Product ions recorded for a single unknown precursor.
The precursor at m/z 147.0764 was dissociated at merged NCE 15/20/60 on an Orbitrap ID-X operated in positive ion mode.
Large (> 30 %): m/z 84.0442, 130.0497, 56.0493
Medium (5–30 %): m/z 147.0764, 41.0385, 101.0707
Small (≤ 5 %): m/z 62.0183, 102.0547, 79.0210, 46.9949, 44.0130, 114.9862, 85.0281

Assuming [M+H]+, subtracting the adduct gives 147.0764 - 1.0073 = 146.0691 Da for the neutral.
If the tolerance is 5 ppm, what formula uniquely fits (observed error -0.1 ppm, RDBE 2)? C5H10N2O3
What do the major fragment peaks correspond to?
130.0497 C5H8NO3+, loss of ammonia (H3N)
101.0707 C4H9N2O+, loss of formic acid (or H2O + CO) (CH2O2)
84.0442 C4H6NO+, loss of CH5NO2
56.0493 C3H6N+, loss of C2H5NO3
41.0385 C3H5+, loss of C2H6N2O3
Fragment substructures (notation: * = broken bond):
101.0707 *C(N)CCC(N)=O
56.0493 *CCC(*)N
The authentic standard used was D-glutamine, C5H10N2O3, SMILES C(=O)(O)C(N)CCC(N)=O.
To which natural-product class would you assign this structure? Amino acids and Peptides; Small peptides; Aminoacids
Where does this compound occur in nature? Caenorhabditis elegans, Homo sapiens, Solanum lycopersicum, Rheum rhabarbarum and others
